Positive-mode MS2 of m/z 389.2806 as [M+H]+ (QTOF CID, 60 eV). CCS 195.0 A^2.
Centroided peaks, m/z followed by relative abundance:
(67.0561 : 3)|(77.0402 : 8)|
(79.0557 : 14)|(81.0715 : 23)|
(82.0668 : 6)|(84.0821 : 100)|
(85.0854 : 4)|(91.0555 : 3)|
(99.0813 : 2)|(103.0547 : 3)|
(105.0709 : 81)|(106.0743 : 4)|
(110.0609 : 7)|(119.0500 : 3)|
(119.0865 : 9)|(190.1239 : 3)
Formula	C23H36N2O3
Smiles	Cc1ccc(C(C)(C)CNC(=O)N2CCC(OCC3CCCCO3)CC2)cc1
